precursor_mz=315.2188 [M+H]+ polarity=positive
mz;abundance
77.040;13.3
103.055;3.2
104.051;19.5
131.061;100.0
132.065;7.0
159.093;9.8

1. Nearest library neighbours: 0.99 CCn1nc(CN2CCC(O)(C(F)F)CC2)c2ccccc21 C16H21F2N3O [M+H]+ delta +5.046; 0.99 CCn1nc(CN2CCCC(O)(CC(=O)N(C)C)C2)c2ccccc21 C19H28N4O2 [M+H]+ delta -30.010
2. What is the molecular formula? C18H26N4O
3. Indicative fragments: 77.040 = phenyl
4. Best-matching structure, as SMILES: CCn1nc(CN2CCC(CC(=O)NC)CC2)c2ccccc21
5. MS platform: Bruker timsTOF Pro 2
6. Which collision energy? 60 eV
7. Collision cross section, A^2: 178.1
